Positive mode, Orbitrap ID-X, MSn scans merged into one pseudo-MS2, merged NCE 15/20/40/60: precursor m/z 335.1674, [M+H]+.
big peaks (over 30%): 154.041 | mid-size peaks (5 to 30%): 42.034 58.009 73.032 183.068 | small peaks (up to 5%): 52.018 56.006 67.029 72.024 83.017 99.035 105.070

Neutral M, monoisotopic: 334.1605
Composition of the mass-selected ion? C17H21F2N4O+
Main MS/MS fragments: 183.068 C7H8FN4O+, 154.041 C6H5FN3O+
What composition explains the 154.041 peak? C6H5FN3O+
Product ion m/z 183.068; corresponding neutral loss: C10H13F
Give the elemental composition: C17H20F2N4O
Calc. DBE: 9
Moieties: urea, benzene ring, pyrazole
Structure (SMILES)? Cn1ncc(NC(=O)N2CC(C)(C)C2c2ccccc2)c1C(F)F
